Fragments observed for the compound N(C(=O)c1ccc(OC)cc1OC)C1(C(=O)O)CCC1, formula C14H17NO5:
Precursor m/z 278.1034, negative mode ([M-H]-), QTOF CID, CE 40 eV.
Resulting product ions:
159.033 100
176.035 33
107.051 21
174.057 14
144.045 11
131.037 9
204.067 9
92.027 8
189.044 8
188.035 7
121.030 7
190.052 7
Ion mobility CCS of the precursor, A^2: 170.8
